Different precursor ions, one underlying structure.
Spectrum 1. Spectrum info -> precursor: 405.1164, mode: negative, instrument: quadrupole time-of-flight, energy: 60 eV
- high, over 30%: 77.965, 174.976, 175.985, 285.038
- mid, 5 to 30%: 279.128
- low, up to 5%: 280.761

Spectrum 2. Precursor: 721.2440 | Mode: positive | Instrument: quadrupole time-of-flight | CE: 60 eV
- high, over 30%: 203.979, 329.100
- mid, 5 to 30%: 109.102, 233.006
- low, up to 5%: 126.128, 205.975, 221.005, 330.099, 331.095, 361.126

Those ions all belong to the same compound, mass 360.1182 from 405.1164 as [M+HCOO]-; 360.1184 from 721.2440 as [2M+H]+.
Question: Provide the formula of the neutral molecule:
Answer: C15H24N2O4S2
Question: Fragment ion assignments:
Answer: from the [M+HCOO]- precursor, 285.038 C11H13N2O3S2-; 175.985 C5H6NO2S2-; 77.965 NO2S-
Question: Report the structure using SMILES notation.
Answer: CCCC1(COC)CCCN1C(=O)c1sc(S(N)(=O)=O)cc1C
Question: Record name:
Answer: 5-[2-(methoxymethyl)-2-propylpyrrolidine-1-carbonyl]-4-methylthiophene-2-sulfonamide
